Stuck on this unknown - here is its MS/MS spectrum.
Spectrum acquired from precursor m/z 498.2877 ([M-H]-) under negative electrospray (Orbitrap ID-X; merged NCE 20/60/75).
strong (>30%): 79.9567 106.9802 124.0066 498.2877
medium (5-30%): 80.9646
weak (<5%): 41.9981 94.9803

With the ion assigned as [M-H]-, the free molecule has mass 498.2877 + 1.0073 = 499.2950.
Accurate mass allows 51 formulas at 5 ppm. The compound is C26H45NO6S (-3.6 ppm, 5 rings plus double bonds).
Formulas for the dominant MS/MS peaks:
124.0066 C2H6NO3S-, loss of C24H38O3; taurine
106.9802 C2H3O3S-, loss of C24H41NO3
80.9646 HO3S-, loss of C26H43NO3
79.9567 O3S-, loss of C26H44NO3; SO3 radical anion
Compound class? Lipids and lipid-like molecules > Steroids and steroid derivatives > Bile acids, alcohols and derivatives
The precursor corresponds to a C26H45NO6S species with structure CC(CCC(=O)NCCS(=O)(=O)O)C1CCC2C3C(O)CC4CC(O)CCC4(C)C3CCC12C.
